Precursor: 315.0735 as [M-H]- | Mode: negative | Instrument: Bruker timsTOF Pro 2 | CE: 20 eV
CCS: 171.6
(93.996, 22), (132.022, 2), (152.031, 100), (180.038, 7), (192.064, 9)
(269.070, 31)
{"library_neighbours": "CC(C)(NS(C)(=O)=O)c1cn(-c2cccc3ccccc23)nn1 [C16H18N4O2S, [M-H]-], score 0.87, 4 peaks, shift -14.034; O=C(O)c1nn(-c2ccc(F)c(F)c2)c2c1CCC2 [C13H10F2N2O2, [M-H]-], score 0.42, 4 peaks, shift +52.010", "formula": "C12H14F2N4O2S", "smiles": "CC(C)(NS(C)(=O)=O)c1cn(-c2cccc(F)c2F)nn1"}
